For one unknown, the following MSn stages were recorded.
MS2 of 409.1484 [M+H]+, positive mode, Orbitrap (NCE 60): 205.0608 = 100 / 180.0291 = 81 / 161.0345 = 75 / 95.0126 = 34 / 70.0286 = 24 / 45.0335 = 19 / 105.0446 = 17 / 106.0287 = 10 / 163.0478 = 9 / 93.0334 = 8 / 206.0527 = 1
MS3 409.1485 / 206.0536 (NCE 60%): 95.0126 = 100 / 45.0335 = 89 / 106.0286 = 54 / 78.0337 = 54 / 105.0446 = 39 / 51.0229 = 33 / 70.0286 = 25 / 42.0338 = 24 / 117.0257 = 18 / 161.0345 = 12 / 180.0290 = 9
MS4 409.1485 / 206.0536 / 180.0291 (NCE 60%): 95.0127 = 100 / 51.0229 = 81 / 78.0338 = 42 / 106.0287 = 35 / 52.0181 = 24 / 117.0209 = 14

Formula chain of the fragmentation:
C19H20F3N4O3+, minus C12H13NO2 gives C7H7F3N3O+
formula: C19H19F3N4O3
smiles: O=C(c1cc(-c2ccco2)on1)N(CCn1ccc(C(F)(F)F)n1)C1CCCC1
